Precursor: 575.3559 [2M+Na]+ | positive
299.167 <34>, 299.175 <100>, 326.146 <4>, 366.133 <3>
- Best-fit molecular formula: C16H24N2O2
- Precursor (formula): C32H48N4NaO4+
- Instrument: Bruker timsTOF Pro 2
- CE: 40 eV
- Collision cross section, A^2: 224.6
